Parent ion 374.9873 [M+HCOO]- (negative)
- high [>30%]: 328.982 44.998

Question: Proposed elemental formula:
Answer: C16H11BrO3
Question: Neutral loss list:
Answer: CH2O2 (formic acid from the adduct) to 328.982
Question: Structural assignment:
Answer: Cc1oc2ccc(O)cc2c1C(=O)c1ccc(Br)cc1
Question: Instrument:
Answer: Orbitrap ID-X
Question: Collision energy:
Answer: NCE 15%
